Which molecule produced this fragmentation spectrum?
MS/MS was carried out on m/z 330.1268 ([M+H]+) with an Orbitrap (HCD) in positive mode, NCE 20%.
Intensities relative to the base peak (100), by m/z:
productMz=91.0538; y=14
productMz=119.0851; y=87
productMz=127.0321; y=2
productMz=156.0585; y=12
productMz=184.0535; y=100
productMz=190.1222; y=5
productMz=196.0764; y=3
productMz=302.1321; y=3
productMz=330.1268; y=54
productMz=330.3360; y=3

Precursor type [M+H]+; M(neutral) = 330.1268 - 1.0073 = 329.1195 Da.
formula_candidates=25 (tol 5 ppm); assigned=C17H19N3O2S; error=-0.8 ppm; rdbe=10
Fragment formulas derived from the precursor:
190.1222 C12H16NO+, loss of C5H4N2OS
184.0535 C7H10N3OS+, loss of C10H10O
156.0585 C6H10N3S+, loss of C11H10O2
119.0851 C9H11+, loss of C8H9N3O2S
91.0538 C7H7+, loss of C10H13N3O2S; benzyl/tropylium
Product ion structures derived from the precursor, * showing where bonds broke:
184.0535 *N1CCN(c2nccs2)C(=O)C1
119.0851 *C(CC)c1ccccc1
91.0538 *C(*)c1ccccc1
Answer: C17H19N3O2S, CCC(C(=O)N1CCN(c2nccs2)C(=O)C1)c1ccccc1
